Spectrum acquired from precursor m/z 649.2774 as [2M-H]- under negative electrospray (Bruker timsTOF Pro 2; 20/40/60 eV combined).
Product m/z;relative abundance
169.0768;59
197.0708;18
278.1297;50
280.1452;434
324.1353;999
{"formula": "C18H19N3O3", "fragments": "324.1353 C18H18N3O3-, 280.1452 C17H18N3O-, 278.1297 C17H16N3O-, 169.0768 C11H9N2-", "rdbe": "11", "smiles": "Cc1nc(-c2ccccc2)ncc1C(=O)N1CCCCC1C(=O)O"}
